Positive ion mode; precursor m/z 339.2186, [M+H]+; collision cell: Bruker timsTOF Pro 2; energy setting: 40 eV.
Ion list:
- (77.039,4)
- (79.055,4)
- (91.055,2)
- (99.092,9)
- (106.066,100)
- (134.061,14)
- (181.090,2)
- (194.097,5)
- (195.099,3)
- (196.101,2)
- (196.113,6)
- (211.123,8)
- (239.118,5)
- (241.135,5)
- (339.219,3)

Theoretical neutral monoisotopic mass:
338.2107
Formula, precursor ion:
C20H27N4O+
What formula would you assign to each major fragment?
134.061 C8H8NO+, 106.066 C7H8N+, 99.092 C5H11N2+
Ion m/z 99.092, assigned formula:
C5H11N2+
Going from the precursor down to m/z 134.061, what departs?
C12H19N3
Notable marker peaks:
91.055 = benzyl/tropylium, 77.039 = phenyl
Give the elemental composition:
C20H26N4O
DBE:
10
Groups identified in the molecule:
amide, tertiary amine, benzene ring, pyridine, piperazine
Best-matching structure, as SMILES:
n1cc(CC(=O)Nc2cccc(CN3CCN(C)CC3)c2)ccc1C
